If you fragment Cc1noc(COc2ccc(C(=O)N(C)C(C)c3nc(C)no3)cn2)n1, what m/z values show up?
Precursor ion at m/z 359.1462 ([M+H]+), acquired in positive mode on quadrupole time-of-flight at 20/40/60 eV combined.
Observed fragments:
> 218.0575 (999)
> 133.0406 (103)
> 190.0620 (58)
> 106.0298 (50)
> 105.0458 (42)
> 162.0669 (36)
> 78.0351 (31)
> 122.0247 (31)
> 83.0252 (22)
CCS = 186.4
